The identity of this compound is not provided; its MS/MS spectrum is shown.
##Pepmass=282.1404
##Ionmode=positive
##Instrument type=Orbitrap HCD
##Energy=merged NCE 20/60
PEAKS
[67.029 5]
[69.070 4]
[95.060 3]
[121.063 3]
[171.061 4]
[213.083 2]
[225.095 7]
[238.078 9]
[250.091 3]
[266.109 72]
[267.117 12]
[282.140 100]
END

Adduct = [M+H]+
Formula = C17H16FN3
Smiles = CC(C)c1cc(-c2ccc(F)c3ccccc23)nc(N)n1
